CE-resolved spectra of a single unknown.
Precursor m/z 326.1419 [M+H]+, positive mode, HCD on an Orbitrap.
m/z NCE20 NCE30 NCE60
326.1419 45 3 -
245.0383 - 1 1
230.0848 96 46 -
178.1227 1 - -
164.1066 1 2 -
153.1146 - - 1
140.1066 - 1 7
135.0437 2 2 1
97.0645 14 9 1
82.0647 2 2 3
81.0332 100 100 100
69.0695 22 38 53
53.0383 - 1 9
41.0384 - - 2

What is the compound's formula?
C16H23NO4S
Structure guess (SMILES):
O=C(C1CCCC1)N1CCC(S(=O)(=O)Cc2ccco2)CC1
